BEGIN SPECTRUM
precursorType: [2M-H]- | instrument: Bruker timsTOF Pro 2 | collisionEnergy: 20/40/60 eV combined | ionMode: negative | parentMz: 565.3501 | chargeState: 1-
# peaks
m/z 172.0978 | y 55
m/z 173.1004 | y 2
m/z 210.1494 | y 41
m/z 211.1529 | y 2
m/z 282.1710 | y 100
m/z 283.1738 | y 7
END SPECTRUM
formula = C15H25NO4
fragments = 282.1710 C15H24NO4-, 210.1494 C12H20NO2-, 172.0978 C8H14NO3-
smiles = O=C(O)CCN(C(=O)CC1CCCC1)C1CCOCC1
